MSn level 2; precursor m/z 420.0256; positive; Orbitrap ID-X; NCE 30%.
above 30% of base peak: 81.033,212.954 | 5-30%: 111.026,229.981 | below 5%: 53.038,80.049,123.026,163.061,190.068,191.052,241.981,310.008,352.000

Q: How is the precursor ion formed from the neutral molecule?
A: [M+H]+
Q: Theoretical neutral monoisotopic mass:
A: 419.0191
Q: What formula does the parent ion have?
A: C19H19BrNO3S+
Q: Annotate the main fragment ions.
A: 241.981 C9H9BrNO2+; 229.981 C8H9BrNO2+; 212.954 C8H6BrO2+; 111.026 C6H7S+; 81.033 C5H5O+
Q: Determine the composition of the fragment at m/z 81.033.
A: C5H5O+
Q: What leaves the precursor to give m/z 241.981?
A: C10H10OS
Q: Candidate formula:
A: C19H18BrNO3S
Q: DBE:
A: 11
Q: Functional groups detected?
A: amide, methoxy, benzene ring, furan, thiophene, aryl bromide
Q: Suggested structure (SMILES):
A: COc1ccc(Br)c(C(=O)N(CCc2cccs2)Cc2ccoc2)c1
